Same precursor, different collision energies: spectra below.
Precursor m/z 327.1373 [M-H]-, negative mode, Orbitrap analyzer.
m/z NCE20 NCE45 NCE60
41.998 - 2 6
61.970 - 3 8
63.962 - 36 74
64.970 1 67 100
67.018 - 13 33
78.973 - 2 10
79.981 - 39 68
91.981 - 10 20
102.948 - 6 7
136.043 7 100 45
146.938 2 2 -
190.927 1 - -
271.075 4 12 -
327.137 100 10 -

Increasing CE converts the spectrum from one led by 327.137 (C15H23N2O4S-) to one led by 64.970 (HO2S-).
- Base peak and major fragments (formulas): 271.075 C11H15N2O4S-, 136.043 C4H10NO2S-, 91.981 CH2NO2S-, 79.981 H2NO2S-, 67.018 C4H3O-, 64.970 HO2S-, 63.962 O2S-
- Suggest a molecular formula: C15H24N2O4S
- Translate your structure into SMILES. CCCCS(=O)(=O)NCC1CCN(C(=O)c2ccoc2)CC1
